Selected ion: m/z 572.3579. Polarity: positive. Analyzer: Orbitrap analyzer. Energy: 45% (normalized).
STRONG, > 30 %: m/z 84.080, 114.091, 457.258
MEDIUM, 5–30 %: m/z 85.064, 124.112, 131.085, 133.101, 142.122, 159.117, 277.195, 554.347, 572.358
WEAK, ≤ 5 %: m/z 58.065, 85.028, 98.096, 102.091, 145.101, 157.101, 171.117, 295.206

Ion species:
[M+H]+
Characteristic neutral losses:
H2O (water) to 554.347
Top-ranked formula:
C33H49NO7
So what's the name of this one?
Veratrosine
Tentative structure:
Cc1c(C(C)C2NCC(C)CC2O)ccc2c1CC1C2CC=C2CC(OC3OC(CO)C(O)C(O)C3O)CCC21C
What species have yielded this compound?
Veratrum dahuricum, Veratrum viride, among others
